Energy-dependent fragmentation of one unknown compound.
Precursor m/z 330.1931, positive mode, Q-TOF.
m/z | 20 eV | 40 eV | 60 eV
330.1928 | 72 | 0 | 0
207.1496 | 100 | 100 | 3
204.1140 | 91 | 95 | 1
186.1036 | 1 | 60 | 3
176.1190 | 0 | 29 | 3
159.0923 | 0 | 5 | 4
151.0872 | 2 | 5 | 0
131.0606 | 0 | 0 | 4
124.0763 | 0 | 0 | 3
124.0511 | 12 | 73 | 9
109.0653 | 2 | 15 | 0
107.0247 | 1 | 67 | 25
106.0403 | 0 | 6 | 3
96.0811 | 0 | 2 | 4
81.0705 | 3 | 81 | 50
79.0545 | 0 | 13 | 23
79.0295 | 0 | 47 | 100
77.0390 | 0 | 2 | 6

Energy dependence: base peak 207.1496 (C12H19N2O+) at low CE -> 79.0295 (C4H3N2+) at high CE.
1. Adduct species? [M+H]+
2. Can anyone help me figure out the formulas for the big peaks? 207.1496 C12H19N2O+; 204.1140 C11H14N3O+; 186.1036 C11H12N3+; 176.1190 C10H14N3+; 124.0511 C5H6N3O+; 109.0653 C7H9O+; 107.0247 C5H3N2O+; 81.0705 C6H9+
3. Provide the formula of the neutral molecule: C17H23N5O2
4. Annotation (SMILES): CC(C)(C)c1noc(C2(NC(=O)c3cnccn3)CCCCC2)n1
